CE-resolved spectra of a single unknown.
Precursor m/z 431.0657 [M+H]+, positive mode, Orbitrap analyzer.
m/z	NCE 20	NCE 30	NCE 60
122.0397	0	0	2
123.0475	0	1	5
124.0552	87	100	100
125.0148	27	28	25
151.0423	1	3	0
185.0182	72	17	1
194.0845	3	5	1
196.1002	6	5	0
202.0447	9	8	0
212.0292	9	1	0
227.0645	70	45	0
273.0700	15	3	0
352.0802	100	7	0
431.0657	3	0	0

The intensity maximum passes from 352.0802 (C17H18ClFN2OS+) at low energy to 124.0552 (C7H7FN+) at high energy.
Top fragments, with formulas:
352.0802 C17H18ClFN2OS+; 273.0700 C11H14FN2O3S+; 227.0645 C10H12FN2OS+; 185.0182 C7H6FN2OS+; 124.0552 C7H7FN+
Formula:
C18H20ClFN2O3S2
Proposed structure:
CS(=O)(=O)N(CC(=O)NCCSCc1cccc(Cl)c1)c1ccc(F)cc1
